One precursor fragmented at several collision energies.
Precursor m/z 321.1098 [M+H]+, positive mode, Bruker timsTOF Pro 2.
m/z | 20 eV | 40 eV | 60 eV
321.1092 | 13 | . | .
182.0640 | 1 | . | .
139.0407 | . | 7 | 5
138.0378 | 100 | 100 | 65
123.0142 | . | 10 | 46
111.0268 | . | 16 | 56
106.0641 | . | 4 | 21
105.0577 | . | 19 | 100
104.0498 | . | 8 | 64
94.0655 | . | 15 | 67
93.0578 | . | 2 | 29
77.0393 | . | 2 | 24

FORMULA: C16H20N2OS2
SMILES: C(O)C1CN(Cc2cnc(C3CC3)s2)CC1c1ccsc1
